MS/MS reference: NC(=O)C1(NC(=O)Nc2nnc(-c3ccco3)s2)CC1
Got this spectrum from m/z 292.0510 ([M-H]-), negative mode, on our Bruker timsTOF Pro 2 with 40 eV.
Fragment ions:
72.987[124]
82.996[44]
97.983[296]
110.991[174]
125.036[353]
166.008[999]
CCS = 249.6
